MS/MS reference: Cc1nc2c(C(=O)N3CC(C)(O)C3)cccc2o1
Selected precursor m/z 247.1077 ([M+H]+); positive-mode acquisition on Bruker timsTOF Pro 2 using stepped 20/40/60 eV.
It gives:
78.035: 0.03 C5H4N+
91.019: 0.10
104.051: 0.05 C7H6N+
106.029: 0.11
132.045: 0.32 C8H6NO+
160.041: 1.00 C9H6NO2+
178.051: 0.03
247.108: 0.21 C13H15N2O3+
CCS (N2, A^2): 151.8
